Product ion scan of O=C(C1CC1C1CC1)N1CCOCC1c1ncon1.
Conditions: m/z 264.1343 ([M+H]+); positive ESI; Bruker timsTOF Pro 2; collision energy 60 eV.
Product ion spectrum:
Big peaks (above 30% of base peak)	77.038,79.054,81.070,86.060
Mid-size peaks (5-30%)	65.040,66.047,91.054
Small peaks (below 5%)	80.051,84.044,93.057,94.052,110.070,146.071,177.051
CCS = 156.2
